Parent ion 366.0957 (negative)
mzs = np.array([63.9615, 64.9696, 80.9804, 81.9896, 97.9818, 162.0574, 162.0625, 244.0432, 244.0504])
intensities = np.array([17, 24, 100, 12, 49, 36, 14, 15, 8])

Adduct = [M-H]-
Formula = C16H21N3O3S2
Fragments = 80.9804 C4HS-; 64.9696 HO2S-; 63.9615 O2S-
Smiles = CC1CCN(S(=O)(=O)c2ccc(C(=O)NCc3ccc[nH]3)s2)CC1
Instrument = Bruker timsTOF Pro 2
Collision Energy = 60 eV
Ccs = 189.6
